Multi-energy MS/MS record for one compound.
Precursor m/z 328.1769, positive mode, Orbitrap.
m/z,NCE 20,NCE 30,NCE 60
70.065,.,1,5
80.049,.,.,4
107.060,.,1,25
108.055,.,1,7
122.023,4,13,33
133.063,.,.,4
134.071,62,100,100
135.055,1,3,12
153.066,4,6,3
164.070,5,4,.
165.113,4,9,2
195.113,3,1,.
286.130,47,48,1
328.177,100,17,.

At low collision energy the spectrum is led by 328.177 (C17H22N5O2+); at high energy, 134.071 (C7H8N3+) takes over.
{"adduct": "[M+H]+", "fragments": "286.130 C14H16N5O2+, 135.055 C7H7N2O+, 134.071 C7H8N3+, 122.023 C6H4NO2+, 107.060 C6H7N2+", "formula": "C17H21N5O2", "smiles": "CC(C)Oc1ccc(C(=O)N(C)C2CN(c3cnccn3)C2)cn1"}
